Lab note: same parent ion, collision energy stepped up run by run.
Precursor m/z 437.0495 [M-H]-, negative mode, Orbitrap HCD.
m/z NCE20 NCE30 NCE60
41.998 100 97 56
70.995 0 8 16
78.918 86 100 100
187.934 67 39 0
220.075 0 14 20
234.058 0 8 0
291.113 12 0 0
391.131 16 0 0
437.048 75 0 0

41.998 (CNO-) dominates at low energy and 78.918 (Br-) at high energy.
Q: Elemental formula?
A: C22H19BrN2O3
Q: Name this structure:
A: 5-bromo-N-[2-(1H-indol-3-yl)-2-(4-methoxyphenyl)ethyl]furan-2-carboxamide
Q: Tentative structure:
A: COc1ccc(C(CNC(=O)c2ccc(Br)o2)c2c[nH]c3ccccc23)cc1
